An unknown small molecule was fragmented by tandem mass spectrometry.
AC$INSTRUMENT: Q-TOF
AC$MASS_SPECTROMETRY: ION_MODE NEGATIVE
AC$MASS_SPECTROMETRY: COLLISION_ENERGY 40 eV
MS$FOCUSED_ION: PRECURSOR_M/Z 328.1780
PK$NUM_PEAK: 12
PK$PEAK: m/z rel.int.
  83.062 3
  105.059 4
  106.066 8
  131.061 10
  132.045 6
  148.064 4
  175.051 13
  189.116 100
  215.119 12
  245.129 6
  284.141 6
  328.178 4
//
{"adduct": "[M-H]-", "formula": "C17H23N5O2", "groups": "amide; benzene ring", "name": "3-methyl-N-[(1-methyl-1H-1,2,3-triazol-5-yl)methyl]-4-(3-methylbutanamido)benzamide", "smiles": "Cc1cc(C(=O)NCc2cnnn2C)ccc1NC(=O)CC(C)C"}
